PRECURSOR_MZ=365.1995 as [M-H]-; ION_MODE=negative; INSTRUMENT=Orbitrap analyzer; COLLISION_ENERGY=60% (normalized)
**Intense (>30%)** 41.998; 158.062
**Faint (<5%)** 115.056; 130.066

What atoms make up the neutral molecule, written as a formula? C21H26N4O2
Fingerprint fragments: 41.998 = cyanate
Annotation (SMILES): Cn1cc(C(=O)NCCC2C(=O)Nc3ccccc32)c(C2CCCCC2)n1
